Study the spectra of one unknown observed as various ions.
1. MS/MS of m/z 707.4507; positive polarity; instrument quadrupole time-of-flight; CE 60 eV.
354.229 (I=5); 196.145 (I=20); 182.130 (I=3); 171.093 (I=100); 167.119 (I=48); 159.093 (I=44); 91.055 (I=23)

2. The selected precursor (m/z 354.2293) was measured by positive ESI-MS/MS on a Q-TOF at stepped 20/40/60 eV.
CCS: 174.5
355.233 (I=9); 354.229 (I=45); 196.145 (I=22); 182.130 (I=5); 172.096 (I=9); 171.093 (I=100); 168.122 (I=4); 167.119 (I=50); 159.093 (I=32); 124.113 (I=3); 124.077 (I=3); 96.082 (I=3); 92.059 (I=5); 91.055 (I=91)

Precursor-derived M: 353.2217 from 707.4507 as [2M+H]+; 353.2220 from 354.2293 as [M+H]+.
Molecular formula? C20H27N5O
Assigned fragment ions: from the [2M+H]+ precursor, 196.145 C10H18N3O+, 171.093 C11H11N2+, 167.119 C9H15N2O+, 159.093 C10H11N2+, 91.055 C7H7+
Propose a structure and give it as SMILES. C(=O)(NCc1cnn(Cc2ccccc2)c1)N1CCC2(CCN(C)C2)C1
Any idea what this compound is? N-[(1-benzyl-1H-pyrazol-4-yl)methyl]-7-methyl-2,7-diazaspiro[4.4]nonane-2-carboxamide
